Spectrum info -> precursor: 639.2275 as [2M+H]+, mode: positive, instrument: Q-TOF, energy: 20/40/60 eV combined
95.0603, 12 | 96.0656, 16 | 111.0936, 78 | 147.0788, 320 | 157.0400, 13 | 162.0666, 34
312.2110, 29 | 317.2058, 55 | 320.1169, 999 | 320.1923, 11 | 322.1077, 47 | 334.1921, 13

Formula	C14H17N5O2S
Fragments	111.0936 C6H11N2+
Rdbe	9
Smiles	CCn1cc(S(=O)(=O)Nc2ccc3[nH]c(C)nc3c2)nc1C
